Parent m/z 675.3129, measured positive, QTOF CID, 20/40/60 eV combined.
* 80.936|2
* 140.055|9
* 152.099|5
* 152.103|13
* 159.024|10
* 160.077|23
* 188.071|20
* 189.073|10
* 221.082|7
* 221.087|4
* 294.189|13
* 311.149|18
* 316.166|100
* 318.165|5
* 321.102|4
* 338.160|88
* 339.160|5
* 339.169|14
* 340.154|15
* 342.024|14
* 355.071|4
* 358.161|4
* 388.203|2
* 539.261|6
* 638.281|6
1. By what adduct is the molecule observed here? [2M+H]+
2. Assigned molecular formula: C18H19N5O2
3. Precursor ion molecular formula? C36H39N10O4+
4. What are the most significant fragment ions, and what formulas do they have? 338.160 C18H20N5O2+, 188.071 C11H10NO2+, 160.077 C10H10NO+
5. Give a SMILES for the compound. Cc1cc(NC(=O)C2CC(=O)N(C)c3ccccc32)nn1CCC#N
6. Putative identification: N-[1-(2-cyanoethyl)-5-methyl-1H-pyrazol-3-yl]-1-methyl-2-oxo-1,2,3,4-tetrahydroquinoline-4-carboxamide
